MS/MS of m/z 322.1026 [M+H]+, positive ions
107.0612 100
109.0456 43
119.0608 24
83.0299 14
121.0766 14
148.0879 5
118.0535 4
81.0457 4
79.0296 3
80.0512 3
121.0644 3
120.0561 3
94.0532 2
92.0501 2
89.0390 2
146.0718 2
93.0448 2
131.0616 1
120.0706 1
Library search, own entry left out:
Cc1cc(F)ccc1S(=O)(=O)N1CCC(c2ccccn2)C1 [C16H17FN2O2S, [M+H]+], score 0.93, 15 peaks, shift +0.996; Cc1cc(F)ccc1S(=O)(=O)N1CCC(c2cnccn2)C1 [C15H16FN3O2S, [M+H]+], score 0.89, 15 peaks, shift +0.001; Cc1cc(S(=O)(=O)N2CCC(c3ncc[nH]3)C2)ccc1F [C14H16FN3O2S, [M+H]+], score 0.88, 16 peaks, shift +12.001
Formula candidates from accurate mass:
C15H16FN3O2S (+1.9 ppm), C13H18F2NO4P (+3.7 ppm), C15H19N3OS2 (-5.1 ppm), C10H19N5O3S2 (+7.4 ppm); 60 CHNOPSFCl formulas within 10 ppm
Which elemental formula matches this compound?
C15H16FN3O2S
Which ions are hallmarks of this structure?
109.0456 = fluorobenzyl
Canonical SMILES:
Cc1cc(F)ccc1S(=O)(=O)N1CCC(c2ncccn2)C1
Instrument:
Bruker timsTOF Pro 2
CE:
60 eV
Collision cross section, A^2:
167.1
